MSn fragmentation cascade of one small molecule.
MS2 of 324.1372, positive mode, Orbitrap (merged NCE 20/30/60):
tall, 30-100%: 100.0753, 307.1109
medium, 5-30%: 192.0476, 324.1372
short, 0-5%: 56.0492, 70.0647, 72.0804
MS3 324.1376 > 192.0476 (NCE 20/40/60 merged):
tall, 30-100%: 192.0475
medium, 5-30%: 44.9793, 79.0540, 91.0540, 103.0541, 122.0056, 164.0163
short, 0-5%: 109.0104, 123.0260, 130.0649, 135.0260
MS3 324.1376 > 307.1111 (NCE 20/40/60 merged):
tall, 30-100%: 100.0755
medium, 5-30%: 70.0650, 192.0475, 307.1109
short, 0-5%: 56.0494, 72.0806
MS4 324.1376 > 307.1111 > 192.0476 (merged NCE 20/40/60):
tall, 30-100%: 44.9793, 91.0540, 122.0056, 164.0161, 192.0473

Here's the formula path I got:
C15H22N3O3S+ -(C5H12N2O2)-> C10H10NOS+
C15H22N3O3S+ -(H3N)-> C15H19N2O3S+ -(C5H9NO2)-> C10H10NOS+
ADDUCT	[M+H]+
FORMULA	C15H21N3O3S
SMILES	NC(=O)c1c(NC(=O)CN2CCOCC2)sc2c1CCCC2
